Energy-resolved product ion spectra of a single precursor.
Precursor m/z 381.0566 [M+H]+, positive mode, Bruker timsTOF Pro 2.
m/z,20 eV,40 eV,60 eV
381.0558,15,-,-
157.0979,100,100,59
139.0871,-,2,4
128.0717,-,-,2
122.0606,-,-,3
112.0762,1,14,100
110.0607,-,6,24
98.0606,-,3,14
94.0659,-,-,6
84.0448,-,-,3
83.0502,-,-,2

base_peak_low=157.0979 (C7H13N2O2+); base_peak_high=112.0762 (C6H10NO+)
1. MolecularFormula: C15H17BrN4O3
2. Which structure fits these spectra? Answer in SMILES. NC(=O)C1(O)CCN(Cc2nnc(-c3ccccc3Br)o2)CC1
